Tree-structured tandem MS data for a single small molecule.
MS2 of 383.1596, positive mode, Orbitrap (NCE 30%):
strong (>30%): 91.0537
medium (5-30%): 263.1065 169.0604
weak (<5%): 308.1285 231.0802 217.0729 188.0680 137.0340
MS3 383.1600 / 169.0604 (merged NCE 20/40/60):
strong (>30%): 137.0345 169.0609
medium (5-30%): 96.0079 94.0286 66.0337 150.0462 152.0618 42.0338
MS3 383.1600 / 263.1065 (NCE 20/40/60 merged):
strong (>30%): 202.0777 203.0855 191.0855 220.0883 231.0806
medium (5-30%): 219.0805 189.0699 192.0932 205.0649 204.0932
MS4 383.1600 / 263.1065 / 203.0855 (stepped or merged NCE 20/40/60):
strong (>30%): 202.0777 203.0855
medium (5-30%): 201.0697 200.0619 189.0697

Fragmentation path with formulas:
C21H23N2O5+, minus C14H14O2 gives C7H9N2O3+
C21H23N2O5+, minus C3H8N2O3 gives C18H15O2+, minus C2H4O2 gives C16H11+
Precursor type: [M+H]+. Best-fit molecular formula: C21H22N2O5. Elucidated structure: COC(=O)C1=C(C)NC(=O)NC1c1ccc(OCc2ccccc2)c(OC)c1.
